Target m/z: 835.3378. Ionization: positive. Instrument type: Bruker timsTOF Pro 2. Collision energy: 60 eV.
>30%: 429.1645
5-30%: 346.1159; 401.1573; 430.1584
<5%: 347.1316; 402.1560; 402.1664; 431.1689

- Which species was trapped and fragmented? [2M+Na]+
- What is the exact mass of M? 406.1753
- Proposed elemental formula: C21H22N6O3
- What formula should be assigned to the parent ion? C42H44N12NaO6+
- Assign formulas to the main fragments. 429.1645 C21H22N6NaO3+
